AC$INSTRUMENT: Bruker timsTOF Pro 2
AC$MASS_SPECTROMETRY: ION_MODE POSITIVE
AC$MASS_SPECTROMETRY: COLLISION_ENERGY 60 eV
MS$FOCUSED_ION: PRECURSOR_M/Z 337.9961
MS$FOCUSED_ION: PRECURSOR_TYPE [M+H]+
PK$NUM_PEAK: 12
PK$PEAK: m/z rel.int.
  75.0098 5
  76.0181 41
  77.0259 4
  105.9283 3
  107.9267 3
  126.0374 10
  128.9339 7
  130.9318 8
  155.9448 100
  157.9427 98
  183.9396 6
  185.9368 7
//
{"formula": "C13H12BrN3OS", "groups": "amide, pyridine, thiazole, aryl bromide", "smiles": "Cc1csc(N(C(=O)c2cncc(Br)c2)C2CC2)n1", "name": "5-bromo-N-cyclopropyl-N-(4-methyl-1,3-thiazol-2-yl)pyridine-3-carboxamide"}
